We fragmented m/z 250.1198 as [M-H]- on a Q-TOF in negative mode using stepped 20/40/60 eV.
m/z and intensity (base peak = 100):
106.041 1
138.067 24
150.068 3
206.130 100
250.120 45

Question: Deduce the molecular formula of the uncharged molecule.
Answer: C12H17N3O3
Question: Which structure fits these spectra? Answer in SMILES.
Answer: COc1cc(C)nc(N2CC(C)C(C(=O)O)C2)n1
Question: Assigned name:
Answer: 1-(4-methoxy-6-methylpyrimidin-2-yl)-4-methylpyrrolidine-3-carboxylic acid
